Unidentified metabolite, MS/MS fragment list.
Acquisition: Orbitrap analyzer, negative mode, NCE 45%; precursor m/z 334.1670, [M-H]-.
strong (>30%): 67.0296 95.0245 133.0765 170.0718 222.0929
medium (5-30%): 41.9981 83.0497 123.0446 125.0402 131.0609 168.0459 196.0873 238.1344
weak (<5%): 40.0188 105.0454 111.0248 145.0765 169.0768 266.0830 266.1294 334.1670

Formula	C19H21N5O
Groups	alcohol; benzene ring; piperidine; imidazole
Smiles	OC(c1ncc[nH]1)C1CCN(c2cnc(-c3ccccc3)cn2)CC1
